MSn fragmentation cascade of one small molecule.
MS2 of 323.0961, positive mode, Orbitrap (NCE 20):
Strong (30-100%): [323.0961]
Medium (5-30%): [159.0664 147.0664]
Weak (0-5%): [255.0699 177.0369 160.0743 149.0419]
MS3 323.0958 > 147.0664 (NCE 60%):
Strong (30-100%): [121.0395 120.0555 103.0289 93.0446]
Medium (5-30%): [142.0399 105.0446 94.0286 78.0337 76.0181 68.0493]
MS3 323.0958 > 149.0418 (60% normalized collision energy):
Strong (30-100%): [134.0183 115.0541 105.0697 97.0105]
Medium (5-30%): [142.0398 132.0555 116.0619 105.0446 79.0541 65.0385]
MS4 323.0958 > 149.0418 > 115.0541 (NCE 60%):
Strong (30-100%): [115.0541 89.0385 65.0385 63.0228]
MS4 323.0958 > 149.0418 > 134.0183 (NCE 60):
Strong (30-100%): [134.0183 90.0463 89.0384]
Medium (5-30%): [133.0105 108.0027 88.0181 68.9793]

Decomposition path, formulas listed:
C17H15N4OS+ -(C10H8OS)-> C7H7N4+
C17H15N4OS+ -(C8H6N4O)-> C9H9S+ -(H2S)-> C9H7+
C17H15N4OS+ -(C8H6N4O)-> C9H9S+ -(CH3)-> C8H6S+
Question: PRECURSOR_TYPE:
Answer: [M+H]+
Question: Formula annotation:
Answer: C17H14N4OS
Question: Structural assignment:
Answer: c1coc(C(CNc2ncnc3ncccc23)c2ccsc2)c1
